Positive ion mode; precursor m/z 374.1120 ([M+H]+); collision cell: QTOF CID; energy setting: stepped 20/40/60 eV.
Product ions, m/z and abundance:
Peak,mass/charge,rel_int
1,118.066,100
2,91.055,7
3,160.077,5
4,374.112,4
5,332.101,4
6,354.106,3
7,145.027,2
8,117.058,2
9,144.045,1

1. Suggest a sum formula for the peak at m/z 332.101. C17H13F3N3O+
2. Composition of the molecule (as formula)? C19H14F3N3O2
3. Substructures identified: amide, benzene ring, aryl fluoride
4. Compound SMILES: c1ccc2c(c1)N(C(C)=O)C(c1nc(C(F)(F)c3ccc(F)cc3)no1)C2
